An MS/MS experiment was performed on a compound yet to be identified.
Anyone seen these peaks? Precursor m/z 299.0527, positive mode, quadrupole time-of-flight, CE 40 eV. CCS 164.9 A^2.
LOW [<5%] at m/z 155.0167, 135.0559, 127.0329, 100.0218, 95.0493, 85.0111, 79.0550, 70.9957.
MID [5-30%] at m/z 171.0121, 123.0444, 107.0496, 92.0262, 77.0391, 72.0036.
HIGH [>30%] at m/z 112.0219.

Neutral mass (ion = [M+H]+): 299.0527 - 1.0073 = 298.0454 Da.
Of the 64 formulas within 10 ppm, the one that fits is C12H14N2O3S2 (+2.8 ppm, RDBE 7).
Major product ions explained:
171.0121 C7H7O3S+, loss of C5H8N2S
112.0219 C5H6NS+, loss of C7H9NO3S
107.0496 C7H7O+, loss of C5H8N2O2S2
92.0262 C6H4O+, loss of C6H11N2O2S2
77.0391 C6H5+, loss of C6H10N2O3S2; phenyl
The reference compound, COc1ccc(S(=O)(=O)NCc2nc(C)cs2)cc1, has the formula C12H14N2O3S2.
